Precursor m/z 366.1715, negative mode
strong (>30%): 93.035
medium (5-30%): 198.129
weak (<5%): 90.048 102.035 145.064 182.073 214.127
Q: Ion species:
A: [M-H]-
Q: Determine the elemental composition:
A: C22H25NO4
Q: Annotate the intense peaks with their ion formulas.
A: 198.129 C14H16N-, 93.035 C6H5O-
Q: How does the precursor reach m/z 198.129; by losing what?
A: C8H8O4
Q: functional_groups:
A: ester; amide; methoxy; benzene ring
Q: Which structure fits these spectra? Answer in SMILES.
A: COC(=O)C1(NC(=O)c2ccc(COc3ccccc3)cc2)CCCCC1
Q: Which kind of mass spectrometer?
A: Bruker timsTOF Pro 2
Q: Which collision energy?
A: 60 eV
Q: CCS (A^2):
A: 201.2
